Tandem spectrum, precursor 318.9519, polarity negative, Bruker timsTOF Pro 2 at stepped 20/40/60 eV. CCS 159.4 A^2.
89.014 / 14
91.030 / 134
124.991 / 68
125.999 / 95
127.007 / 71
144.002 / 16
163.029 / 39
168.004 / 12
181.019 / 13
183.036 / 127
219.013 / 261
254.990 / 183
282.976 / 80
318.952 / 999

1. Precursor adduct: [M-H]-
2. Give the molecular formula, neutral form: C11H7Cl2FN2O2S
3. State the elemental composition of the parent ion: C11H6Cl2FN2O2S-
4. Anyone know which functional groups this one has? sulfonamide, benzene ring, pyridine, aryl fluoride, aryl chloride
5. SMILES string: c1c(F)ccc(S(=O)(=O)Nc2ncccc2Cl)c1Cl
